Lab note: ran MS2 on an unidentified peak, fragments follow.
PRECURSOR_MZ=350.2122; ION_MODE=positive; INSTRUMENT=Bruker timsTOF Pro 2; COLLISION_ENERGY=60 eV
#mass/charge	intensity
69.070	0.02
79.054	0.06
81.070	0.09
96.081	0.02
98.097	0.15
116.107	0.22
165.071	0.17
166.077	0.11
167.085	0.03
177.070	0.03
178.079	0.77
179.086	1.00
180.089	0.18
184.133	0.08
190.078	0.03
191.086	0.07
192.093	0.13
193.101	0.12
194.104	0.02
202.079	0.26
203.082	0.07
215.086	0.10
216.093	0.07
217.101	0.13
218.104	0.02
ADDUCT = [M+H]+
FORMULA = C23H27NO2
SMILES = O=C(CCCc1ccc2c(c1)-c1ccccc1C2)N1CCC(CO)CC1
NAME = 4-(9H-fluoren-3-yl)-1-[4-(hydroxymethyl)piperidin-1-yl]butan-1-one
